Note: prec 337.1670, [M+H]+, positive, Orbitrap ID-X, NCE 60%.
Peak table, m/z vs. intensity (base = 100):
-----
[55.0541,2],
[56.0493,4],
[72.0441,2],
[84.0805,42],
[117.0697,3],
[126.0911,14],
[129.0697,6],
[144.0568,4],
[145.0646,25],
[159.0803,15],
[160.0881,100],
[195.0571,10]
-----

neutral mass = 336.1605
diagnostic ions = 84.0805 = tetrahydropyridinium (piperidine type)
formula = C18H25ClN2O2
rdbe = 7
smiles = COc1ccc2c(c1Cl)C(NC1CCN(C(C)=O)CC1)CCC2
